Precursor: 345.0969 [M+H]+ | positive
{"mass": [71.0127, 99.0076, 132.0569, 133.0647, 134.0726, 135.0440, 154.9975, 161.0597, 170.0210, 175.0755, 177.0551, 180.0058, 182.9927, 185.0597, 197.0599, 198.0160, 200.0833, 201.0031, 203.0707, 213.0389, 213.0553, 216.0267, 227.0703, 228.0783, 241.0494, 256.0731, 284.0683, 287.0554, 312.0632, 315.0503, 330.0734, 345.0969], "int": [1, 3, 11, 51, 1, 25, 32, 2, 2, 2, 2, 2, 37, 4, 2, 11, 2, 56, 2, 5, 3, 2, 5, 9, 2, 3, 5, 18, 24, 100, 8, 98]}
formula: C18H16O7
precursor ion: C18H17O7+
fragments: 330.0734 C17H14O7+, 315.0503 C16H11O7+, 312.0632 C17H12O6+, 287.0554 C15H11O6+, 284.0683 C16H12O5+
np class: Shikimates and Phenylpropanoids; Flavonoids
smiles: COc1ccc(-c2cc(=O)c3c(O)c(OC)c(O)c(OC)c3o2)cc1
name: Nevadensin
reported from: Mentha x piperita, Limnophila geoffrayi, Ocimum americanum, Helianthus annuus, among others
instrument: Orbitrap ID-X
collision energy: merged NCE 20/45/60
